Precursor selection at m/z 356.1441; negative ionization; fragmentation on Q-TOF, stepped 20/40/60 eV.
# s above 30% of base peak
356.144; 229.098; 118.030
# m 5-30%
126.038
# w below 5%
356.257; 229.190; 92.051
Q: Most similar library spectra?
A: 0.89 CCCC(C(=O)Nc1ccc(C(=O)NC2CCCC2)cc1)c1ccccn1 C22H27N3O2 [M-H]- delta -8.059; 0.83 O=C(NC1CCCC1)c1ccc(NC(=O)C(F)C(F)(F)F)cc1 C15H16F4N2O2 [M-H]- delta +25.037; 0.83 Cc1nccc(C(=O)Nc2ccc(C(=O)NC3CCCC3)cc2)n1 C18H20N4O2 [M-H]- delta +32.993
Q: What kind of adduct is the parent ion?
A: [M-H]-
Q: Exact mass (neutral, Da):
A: 357.1511
Q: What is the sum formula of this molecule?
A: C19H23N3O2S
Q: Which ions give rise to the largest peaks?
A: 229.098 C13H13N2O2-, 126.038 C6H8NS-, 118.030 C7H4NO-
Q: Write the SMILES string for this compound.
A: CCCc1ncc(C(=O)Nc2ccc(C(=O)NC3CCCC3)cc2)s1
Q: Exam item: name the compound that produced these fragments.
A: N-[4-(cyclopentylcarbamoyl)phenyl]-2-propyl-1,3-thiazole-5-carboxamide
